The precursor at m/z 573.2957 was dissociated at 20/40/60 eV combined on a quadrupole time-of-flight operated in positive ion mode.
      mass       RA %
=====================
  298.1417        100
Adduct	[2M+Na]+
Formula	C16H21NO3
Rdbe	7
